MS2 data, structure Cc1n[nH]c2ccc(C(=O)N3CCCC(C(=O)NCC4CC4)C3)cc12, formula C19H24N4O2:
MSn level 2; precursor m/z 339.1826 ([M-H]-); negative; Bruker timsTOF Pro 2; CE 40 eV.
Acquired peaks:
130.0539:123[C8H6N2-] 131.0617:664[C8H7N2-] 152.1073:189[C9H14NO-] 156.0576:102[C9H6N3-] 174.0672:110[C9H8N3O-] 181.1350:110[C10H17N2O-] 186.0672:394[C10H8N3O-] 200.0827:157[C11H10N3O-] 238.0975:108[C14H12N3O-] 240.1147:138[C14H14N3O-] 242.1295:440[C14H16N3O-] 339.1834:999[C19H23N4O2-]
Collision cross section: 183.9
